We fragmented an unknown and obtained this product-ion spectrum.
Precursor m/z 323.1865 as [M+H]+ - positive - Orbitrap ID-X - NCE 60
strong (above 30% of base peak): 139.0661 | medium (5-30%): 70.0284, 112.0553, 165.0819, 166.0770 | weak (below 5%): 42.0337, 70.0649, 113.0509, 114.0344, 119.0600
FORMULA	C16H23FN4O2
SMILES	C1CN(C(=O)NCC2(C)CCOC2)CCN1c1ncccc1F
